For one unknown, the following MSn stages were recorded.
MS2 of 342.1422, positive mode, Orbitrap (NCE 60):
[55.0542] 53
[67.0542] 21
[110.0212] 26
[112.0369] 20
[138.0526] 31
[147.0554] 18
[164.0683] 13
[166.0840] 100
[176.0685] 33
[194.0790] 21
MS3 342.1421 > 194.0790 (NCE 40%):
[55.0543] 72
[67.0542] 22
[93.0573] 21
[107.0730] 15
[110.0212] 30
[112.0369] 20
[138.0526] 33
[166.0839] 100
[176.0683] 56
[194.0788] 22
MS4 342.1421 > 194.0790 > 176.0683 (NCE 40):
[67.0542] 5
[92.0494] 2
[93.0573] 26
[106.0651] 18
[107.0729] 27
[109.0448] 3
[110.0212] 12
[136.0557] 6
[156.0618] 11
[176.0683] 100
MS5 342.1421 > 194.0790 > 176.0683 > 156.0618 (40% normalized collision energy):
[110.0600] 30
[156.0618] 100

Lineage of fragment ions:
C16H19F3N3O2+ -(C8H8N2O)-> C8H11F3NO+ -(H2O)-> C8H9F3N+ -(FH)-> C8H8F2N+
What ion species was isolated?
[M+H]+
Molecular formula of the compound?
C16H18F3N3O2
Structure, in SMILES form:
O=C1CN(C(=O)C2CCN(CC(F)(F)F)CC2)c2ccccc2N1
